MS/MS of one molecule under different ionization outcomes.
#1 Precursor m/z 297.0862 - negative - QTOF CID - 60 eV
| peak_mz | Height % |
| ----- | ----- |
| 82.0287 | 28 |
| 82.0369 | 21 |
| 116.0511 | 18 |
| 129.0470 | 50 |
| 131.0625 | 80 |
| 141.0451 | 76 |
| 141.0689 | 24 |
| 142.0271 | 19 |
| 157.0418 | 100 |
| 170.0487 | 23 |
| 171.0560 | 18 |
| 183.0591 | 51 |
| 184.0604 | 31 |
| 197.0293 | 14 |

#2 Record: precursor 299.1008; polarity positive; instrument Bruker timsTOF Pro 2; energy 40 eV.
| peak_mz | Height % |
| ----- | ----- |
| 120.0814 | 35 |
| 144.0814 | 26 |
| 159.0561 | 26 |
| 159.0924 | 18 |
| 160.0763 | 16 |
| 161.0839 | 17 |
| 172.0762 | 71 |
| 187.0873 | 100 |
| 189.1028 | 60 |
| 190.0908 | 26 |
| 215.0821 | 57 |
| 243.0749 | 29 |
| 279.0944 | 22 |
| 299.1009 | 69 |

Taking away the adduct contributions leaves 298.0935 from 297.0862 as [M-H]-, 298.0935 from 299.1008 as [M+H]+.
What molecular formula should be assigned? C14H13F3N2O2. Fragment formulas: from the [M+H]+ precursor, 279.0944 C14H13F2N2O2+; 243.0749 C11H10F3N2O+; 215.0821 C12H11N2O2+; 172.0762 C11H10NO+; 160.0763 C10H10NO+. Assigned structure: N(C(=O)CC(F)(F)F)c1ccc(C)c(-c2nc(C)co2)c1.
